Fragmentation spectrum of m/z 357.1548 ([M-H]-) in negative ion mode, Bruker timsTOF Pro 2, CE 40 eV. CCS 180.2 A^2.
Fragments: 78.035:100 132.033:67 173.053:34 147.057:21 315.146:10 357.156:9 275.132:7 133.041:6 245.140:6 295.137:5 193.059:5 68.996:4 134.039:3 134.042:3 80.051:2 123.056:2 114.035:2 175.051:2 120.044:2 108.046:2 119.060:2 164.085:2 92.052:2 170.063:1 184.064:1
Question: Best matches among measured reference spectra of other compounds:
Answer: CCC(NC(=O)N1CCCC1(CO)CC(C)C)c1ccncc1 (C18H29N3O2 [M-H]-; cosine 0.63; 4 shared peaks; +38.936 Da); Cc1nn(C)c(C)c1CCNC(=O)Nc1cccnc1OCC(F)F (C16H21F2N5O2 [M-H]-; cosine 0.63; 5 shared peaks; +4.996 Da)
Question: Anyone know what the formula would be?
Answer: C16H21F3N4O2
Question: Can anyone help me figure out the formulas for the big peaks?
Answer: 315.146 C14H18F3N4O-, 275.132 C14H16FN4O-, 245.140 C13H17N4O-, 173.053 C7H7F2N2O-, 147.057 C8H7N2O-, 133.041 C7H5N2O-, 132.033 C7H4N2O-, 78.035 C5H4N-
Question: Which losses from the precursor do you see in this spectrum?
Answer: C2H2O (ketene) to 315.146
Question: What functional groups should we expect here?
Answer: amide; pyridine; piperidine; trifluoromethyl
Question: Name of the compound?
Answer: N-[1-acetyl-6-(trifluoromethyl)piperidin-3-yl]-4-(dimethylamino)pyridine-3-carboxamide
Question: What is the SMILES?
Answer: CC(=O)N1CC(NC(=O)c2cnccc2N(C)C)CCC1C(F)(F)F
